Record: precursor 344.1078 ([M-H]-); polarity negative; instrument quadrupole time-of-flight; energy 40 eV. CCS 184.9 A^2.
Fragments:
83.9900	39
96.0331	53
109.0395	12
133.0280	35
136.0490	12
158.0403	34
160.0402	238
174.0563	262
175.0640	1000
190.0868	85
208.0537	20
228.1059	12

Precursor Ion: C17H18N3O3S-
Fragments: 190.0868 C11H12NO2-; 175.0640 C10H9NO2-; 174.0563 C10H8NO2-; 133.0280 C8H5O2-; 83.9900 C3H2NS-
Formula: C17H19N3O3S
Groups: methoxy; urea; benzene ring; furan; thiazole
Smiles: COc1cccc2cc(C(C)NC(=O)NC(C)c3nccs3)oc12
Name: 3-[1-(7-methoxy-1-benzofuran-2-yl)ethyl]-1-[1-(1,3-thiazol-2-yl)ethyl]urea
